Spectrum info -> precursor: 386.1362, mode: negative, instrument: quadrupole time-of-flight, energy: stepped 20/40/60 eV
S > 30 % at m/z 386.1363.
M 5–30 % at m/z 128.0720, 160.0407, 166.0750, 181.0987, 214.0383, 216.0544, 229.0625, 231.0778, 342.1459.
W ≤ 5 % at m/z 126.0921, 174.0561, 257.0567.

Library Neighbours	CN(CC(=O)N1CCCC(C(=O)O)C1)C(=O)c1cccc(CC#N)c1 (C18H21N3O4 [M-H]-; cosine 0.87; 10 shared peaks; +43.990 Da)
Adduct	[M-H]-
Formula	C19H21N3O6
Smiles	CN(CC(=O)N1CCCC(C(=O)O)C1)C(=O)c1ccc2c(c1)C(=O)N(C)C2=O
